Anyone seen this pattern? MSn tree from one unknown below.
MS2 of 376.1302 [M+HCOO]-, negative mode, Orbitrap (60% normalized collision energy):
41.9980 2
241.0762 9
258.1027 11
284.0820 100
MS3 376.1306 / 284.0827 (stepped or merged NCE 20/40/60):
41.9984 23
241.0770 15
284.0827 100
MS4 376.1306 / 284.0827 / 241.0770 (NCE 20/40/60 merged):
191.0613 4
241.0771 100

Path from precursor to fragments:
C21H18N3O4-, minus C3H8O3 gives C18H10N3O-, minus CHNO gives C17H9N2-
{"formula": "C20H17N3O2", "smiles": "CCOC(=O)Nc1cccc(-c2nccc3c2[nH]c2ccccc23)c1"}
